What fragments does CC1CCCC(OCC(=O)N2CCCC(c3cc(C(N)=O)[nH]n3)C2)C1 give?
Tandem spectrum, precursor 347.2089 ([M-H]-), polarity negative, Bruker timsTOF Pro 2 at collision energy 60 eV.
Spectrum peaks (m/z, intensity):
| Peak m/z | Abund [%] | Annotation |
| --- | --- | --- |
| 81.046 | 43 | C4H5N2- |
| 150.104 | 100 | C8H12N3- |
| 175.098 | 6 | C9H11N4- |
| 193.108 | 10 | C9H13N4O- |
